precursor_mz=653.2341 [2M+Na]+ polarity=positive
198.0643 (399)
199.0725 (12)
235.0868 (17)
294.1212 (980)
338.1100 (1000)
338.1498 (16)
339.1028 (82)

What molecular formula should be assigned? C16H17N3O4. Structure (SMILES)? CC1(C)CC1(C(=O)O)C(=O)Nc1cccc(-n2cc[nH]c2=O)c1. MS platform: Bruker timsTOF Pro 2. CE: 60 eV. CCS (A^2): 232.9.
